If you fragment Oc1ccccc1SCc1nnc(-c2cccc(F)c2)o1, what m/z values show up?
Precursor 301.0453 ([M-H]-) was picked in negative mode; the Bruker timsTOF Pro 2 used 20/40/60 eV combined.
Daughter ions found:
Strong, 30-100%: m/z 123.9993 [C6H4OS-]
Medium, 5-30%: m/z 138.0363	301.0457 [C15H10FN2O2S-]
Weak, 0-5%: m/z 96.0040 [C5H4S-]	162.0020
